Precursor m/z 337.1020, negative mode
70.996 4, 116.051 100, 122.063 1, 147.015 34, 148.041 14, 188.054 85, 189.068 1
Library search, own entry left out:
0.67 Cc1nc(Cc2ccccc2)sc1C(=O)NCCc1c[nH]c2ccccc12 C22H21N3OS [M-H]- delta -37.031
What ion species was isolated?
[M-H]-
What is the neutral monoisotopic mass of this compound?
338.1089
Molecular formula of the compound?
C19H18N2O2S
MS2 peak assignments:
188.054 C11H10NS-, 148.041 C8H6NO2-, 116.051 C8H6N-
In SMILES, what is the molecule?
O=C(Cc1csc(Cc2ccccc2)n1)NCc1cccc(O)c1
Which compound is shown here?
2-(2-benzyl-1,3-thiazol-4-yl)-N-[(3-hydroxyphenyl)methyl]acetamide
MS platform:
Bruker timsTOF Pro 2
Collision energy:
40 eV
Collision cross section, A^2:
179.1
